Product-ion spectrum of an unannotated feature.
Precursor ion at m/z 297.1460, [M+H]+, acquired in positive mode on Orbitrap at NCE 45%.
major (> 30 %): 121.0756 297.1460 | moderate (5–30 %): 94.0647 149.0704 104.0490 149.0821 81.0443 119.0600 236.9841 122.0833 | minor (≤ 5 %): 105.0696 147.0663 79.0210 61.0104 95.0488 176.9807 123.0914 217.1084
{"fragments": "149.0704 C8H9N2O+; 121.0756 C7H9N2+; 94.0647 C6H8N+", "formula": "C15H16N6O", "rdbe": "11", "groups": "amide; pyridine; imidazole; pyrazole", "smiles": "Cc1[nH]nc2ncc(NC(=O)C3CCn4cncc4C3)cc12"}
